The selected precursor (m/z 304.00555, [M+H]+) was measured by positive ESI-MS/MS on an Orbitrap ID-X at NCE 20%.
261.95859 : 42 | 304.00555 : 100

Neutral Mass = 302.9981
Formula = C8H10IN5
Fragments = 261.95859 C5H5IN5+
Neutral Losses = C3H6 (propene) to 261.95859
Rdbe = 6
Smiles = CC(C)n1nc(I)c2c(N)ncnc21
